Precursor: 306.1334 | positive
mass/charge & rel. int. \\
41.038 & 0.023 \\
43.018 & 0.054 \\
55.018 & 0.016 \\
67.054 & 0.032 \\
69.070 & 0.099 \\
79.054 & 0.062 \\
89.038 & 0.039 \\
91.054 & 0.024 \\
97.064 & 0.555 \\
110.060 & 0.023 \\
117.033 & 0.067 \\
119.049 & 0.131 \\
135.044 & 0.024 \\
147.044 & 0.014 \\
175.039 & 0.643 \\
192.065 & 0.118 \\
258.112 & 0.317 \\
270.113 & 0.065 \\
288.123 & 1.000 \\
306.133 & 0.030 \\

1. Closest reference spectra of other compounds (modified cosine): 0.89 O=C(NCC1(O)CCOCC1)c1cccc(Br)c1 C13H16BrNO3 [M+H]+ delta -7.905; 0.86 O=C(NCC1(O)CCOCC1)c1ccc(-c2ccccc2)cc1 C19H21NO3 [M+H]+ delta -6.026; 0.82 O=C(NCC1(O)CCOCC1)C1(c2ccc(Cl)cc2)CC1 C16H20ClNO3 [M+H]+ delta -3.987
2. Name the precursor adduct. [M+H]+
3. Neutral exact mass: 305.1263
4. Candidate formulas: C16H19NO5 (-0.7 ppm), C9H22ClF2N5S (+2.9 ppm), C9H16FN7O4 (+4.4 ppm); 16 CHNOPSFCl formulas within 5 ppm
5. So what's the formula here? C16H19NO5
6. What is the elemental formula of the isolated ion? C16H20NO5+
7. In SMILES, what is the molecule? COc1cccc2cc(C(=O)NCC3(O)CCOCC3)oc12
8. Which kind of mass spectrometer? Orbitrap ID-X
9. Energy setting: stepped or merged NCE 15/20/60
